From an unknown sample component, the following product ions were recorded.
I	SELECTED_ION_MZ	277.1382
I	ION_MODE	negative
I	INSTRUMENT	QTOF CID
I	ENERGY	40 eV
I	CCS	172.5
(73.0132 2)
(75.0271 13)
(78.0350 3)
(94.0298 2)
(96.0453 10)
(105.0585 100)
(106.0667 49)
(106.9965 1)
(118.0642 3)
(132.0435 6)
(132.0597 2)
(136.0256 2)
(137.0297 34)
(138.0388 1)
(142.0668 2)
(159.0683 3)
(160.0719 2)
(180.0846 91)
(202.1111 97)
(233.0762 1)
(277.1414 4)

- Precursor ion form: [M-H]-
- What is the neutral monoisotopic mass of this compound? 278.1453
- Identify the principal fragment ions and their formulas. 202.1111 C12H14N2O-, 180.0846 C10H14NS-, 105.0585 C7H7N-
- From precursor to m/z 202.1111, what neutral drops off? C3H7S
- Top-ranked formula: C15H22N2OS
- Degree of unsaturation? 6
- Putative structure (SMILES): CC(C)SCc1cccc(NC(=O)C2CCNC2)c1
- Substance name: N-{3-[(propan-2-ylsulfanyl)methyl]phenyl}pyrrolidine-3-carboxamide
